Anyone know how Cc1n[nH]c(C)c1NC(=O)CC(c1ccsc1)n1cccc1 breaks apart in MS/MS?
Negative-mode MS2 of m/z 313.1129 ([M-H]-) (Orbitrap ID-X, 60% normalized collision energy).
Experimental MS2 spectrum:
66.034: 100 (C4H4N-)
109.011: 5
136.051: 13
